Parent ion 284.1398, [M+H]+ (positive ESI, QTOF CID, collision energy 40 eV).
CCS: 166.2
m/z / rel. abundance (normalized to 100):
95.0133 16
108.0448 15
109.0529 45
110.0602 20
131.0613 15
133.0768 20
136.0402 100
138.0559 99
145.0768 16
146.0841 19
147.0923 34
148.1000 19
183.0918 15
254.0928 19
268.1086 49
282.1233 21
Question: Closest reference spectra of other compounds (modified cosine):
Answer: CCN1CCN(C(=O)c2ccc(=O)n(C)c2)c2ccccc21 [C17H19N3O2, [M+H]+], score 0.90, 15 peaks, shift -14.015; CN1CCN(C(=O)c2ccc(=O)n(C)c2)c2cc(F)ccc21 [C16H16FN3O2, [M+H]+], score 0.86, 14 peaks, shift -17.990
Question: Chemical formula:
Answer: C16H17N3O2
Question: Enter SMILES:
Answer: CN1CCN(C(=O)c2ccc(=O)n(C)c2)c2ccccc21
